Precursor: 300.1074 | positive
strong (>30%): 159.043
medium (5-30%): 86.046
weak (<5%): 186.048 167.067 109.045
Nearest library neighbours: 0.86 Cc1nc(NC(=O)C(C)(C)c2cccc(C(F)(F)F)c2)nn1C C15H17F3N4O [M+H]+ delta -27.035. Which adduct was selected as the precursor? [M+H]+. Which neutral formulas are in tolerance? C12H12F3N5O (+2.4 ppm), C10H17F3N3O2P (-3.1 ppm), C12H15F2N5S (-5.0 ppm), C9H19ClFN5OS (+6.1 ppm), C8H19FN5O2PS (+6.7 ppm); 34 CHNOPSFCl formulas within 10 ppm. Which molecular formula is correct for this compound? C12H12F3N5O. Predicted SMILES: CCC(C(=O)Nc1nnn[nH]1)c1cccc(C(F)(F)F)c1. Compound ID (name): N-(1H-1,2,3,4-tetrazol-5-yl)-2-[3-(trifluoromethyl)phenyl]butanamide. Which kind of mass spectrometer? Bruker timsTOF Pro 2. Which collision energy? 40 eV. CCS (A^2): 168.1.
